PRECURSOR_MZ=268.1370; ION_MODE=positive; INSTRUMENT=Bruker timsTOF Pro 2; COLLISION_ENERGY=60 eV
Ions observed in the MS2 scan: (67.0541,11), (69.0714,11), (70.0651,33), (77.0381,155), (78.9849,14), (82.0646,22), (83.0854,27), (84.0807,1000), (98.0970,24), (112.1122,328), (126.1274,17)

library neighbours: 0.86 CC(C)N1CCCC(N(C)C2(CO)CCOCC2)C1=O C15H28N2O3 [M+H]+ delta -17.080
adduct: [M+H]+
neutral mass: 267.1293
formula: C14H21NO2S
name: 1-[2-(benzenesulfonyl)ethyl]-2-methylpiperidine
smiles: CC1CCCCN1CCS(=O)(=O)c1ccccc1
